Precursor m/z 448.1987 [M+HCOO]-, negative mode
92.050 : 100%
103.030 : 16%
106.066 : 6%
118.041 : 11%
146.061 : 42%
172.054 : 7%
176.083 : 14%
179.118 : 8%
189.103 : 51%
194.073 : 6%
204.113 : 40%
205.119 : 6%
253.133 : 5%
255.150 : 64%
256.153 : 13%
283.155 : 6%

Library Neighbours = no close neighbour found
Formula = C23H25N5O2
Fragments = 255.150 C16H19N2O-, 204.113 C11H14N3O-, 189.103 C11H13N2O-, 179.118 C10H15N2O-, 176.083 C9H10N3O-, 146.061 C9H8NO-, 118.041 C6H4N3-, 92.050 C6H6N-
Groups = amide, tertiary amine, benzene ring, pyridine, pyrrolidine
Smiles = O=C(CCN1CC2CCCC2(c2nc(-c3cccnc3)no2)C1)Nc1ccccc1
Name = 3-[(3aS,6aS)-3a-[3-(pyridin-3-yl)-1,2,4-oxadiazol-5-yl]-octahydrocyclopenta[c]pyrrol-2-yl]-N-phenylpropanamide
Instrument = Bruker timsTOF Pro 2
Collision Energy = 60 eV
Ccs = 215.2
